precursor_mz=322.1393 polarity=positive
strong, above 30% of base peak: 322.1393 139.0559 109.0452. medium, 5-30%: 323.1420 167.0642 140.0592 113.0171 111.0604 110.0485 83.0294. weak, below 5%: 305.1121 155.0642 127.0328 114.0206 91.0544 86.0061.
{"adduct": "[M+H]+", "neutral_mass": "321.1311", "formula": "C16H20FN3OS", "smiles": "COc1ccc(F)cc1CNC1CCN(c2nccs2)CC1", "instrument": "Bruker timsTOF Pro 2", "collision_energy": "stepped 20/40/60 eV", "ccs": "170.0"}
